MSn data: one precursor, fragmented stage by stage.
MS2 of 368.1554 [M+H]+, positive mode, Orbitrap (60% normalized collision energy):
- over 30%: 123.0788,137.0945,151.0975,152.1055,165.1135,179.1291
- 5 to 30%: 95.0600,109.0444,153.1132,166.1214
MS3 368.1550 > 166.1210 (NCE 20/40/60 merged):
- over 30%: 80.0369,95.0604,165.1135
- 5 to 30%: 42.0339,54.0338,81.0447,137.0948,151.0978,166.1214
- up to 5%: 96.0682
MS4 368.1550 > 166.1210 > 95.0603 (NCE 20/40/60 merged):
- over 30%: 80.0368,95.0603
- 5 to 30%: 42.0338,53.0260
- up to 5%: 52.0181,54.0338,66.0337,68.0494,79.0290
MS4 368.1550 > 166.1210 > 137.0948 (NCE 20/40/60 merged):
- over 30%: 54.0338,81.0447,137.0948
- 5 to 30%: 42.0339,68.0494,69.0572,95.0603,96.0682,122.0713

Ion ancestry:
C16H23FN5O2S+ -(C8H9FNO2S)-> C8H14N4+ -(C3H7N2)-> C5H7N2+
C16H23FN5O2S+ -(C8H9FNO2S)-> C8H14N4+ -(CH3N)-> C7H11N3+
1. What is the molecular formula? C16H22FN5O2S
2. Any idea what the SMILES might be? Cc1nc(NCCNS(=O)(=O)c2cc(F)ccc2C)cc(N(C)C)n1
